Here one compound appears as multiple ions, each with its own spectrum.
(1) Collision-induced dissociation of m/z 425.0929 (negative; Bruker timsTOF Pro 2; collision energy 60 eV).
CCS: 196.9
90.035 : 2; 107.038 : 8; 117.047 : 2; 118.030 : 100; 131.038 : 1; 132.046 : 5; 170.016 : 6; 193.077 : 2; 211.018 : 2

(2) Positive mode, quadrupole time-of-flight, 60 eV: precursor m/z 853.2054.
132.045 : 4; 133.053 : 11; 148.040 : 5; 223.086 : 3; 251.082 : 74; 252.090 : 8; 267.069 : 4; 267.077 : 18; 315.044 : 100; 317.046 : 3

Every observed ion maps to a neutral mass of 426.1002 from 425.0929 as [M-H]-; 426.0991 from 853.2054 as [2M+H]+.
Formula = C20H18N4O5S
Fragments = from the [2M+H]+ precursor, 315.044 C15H11N2O4S+, 132.045 C8H6NO+
Smiles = Cc1noc(NS(=O)(=O)c2ccc(NC(=O)COc3ccccc3C#N)cc2)c1C
